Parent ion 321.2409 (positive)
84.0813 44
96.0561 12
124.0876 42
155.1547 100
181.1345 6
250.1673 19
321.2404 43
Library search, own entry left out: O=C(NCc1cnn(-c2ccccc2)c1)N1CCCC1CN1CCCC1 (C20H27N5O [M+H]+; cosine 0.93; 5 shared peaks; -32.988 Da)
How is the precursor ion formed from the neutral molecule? [M+H]+
Neutral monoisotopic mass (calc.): 320.2325
Formulas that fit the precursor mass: C18H31F3O (+2.9 ppm), C16H28N6O (+3.6 ppm), C16H36N2S2 (+5.1 ppm), C18H37ClS (+9.9 ppm); 13 CHNOPSFCl formulas within 10 ppm
Formula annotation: C16H28N6O
Anyone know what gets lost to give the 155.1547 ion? C7H10N4O
How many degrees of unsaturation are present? 6
Annotated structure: CCn1nc(C)c(CNC(=O)N2CCCC2CN2CCCC2)n1
What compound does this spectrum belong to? N-[(2-ethyl-5-methyl-2H-1,2,3-triazol-4-yl)methyl]-2-[(pyrrolidin-1-yl)methyl]pyrrolidine-1-carboxamide
Instrument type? Bruker timsTOF Pro 2
CE: stepped 20/40/60 eV
CCS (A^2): 182.5
